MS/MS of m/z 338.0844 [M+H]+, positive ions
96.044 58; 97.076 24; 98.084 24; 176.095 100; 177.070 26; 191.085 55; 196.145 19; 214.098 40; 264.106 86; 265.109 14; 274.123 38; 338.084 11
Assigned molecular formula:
C11H19N3O5S2
Annotated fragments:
191.085 C7H15N2O2S+; 177.070 C6H13N2O2S+; 98.084 C5H10N2+; 97.076 C5H9N2+; 96.044 C5H6NO+
Predicted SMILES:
Cc1cc(CS(=O)(=O)N2CCN(S(C)(=O)=O)C(C)C2)on1
MS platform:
Orbitrap ID-X
Which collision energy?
20% (normalized)
